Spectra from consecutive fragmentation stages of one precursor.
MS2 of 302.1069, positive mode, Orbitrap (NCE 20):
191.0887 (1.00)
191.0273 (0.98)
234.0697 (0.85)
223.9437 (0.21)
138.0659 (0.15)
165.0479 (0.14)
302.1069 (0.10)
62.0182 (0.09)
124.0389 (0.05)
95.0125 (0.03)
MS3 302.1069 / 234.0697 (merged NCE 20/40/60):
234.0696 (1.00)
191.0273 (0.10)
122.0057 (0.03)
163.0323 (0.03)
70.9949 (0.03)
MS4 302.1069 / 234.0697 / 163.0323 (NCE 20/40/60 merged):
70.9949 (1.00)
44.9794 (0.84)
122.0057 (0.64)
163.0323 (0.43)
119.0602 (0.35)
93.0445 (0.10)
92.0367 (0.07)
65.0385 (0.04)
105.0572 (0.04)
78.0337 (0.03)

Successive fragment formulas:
C14H16N5OS+, minus C3H4N2 gives C11H12N3OS+, minus C3H5NO gives C8H7N2S+
Adduct	[M+H]+
Formula	C14H15N5OS
Smiles	Cc1nc(-n2cccc2)sc1C(=O)NCCn1cccn1
